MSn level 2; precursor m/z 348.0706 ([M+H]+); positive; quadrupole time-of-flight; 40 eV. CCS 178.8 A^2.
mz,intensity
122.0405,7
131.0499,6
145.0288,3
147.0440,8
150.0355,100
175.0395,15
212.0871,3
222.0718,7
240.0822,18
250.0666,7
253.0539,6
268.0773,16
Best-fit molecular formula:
C17H14FNO4S
Give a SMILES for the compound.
CS(=O)(=O)Cc1c(C(=O)Nc2cccc(F)c2)oc2ccccc12
